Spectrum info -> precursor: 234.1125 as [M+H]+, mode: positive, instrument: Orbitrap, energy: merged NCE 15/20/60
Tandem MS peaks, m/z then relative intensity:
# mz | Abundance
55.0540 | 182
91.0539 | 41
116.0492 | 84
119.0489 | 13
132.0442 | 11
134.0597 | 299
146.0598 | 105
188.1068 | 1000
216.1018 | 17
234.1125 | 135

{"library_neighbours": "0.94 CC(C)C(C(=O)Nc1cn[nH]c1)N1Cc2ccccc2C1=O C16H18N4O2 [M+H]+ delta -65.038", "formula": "C13H15NO3", "fragments": "188.1068 C12H14NO+; 146.0598 C9H8NO+; 134.0597 C8H8NO+; 116.0492 C8H6N+; 55.0540 C4H7+", "neutral_losses": "CH2O2 (formic acid (or H2O + CO)) to 188.1068", "diagnostic_ions": "91.0539 = benzyl/tropylium", "class": "Carboxylic acids and derivatives", "np_class": "Alkaloids; Pseudoalkaloids; Isoindole alkaloids", "groups": "carboxylic acid; lactam; benzene ring", "smiles": "CC(C)C(C(=O)O)N1Cc2ccccc2C1=O", "name": "(2R)-3-methyl-2-(1-oxo-2,3-dihydro-1H-isoindol-2-yl)butanoic acid"}
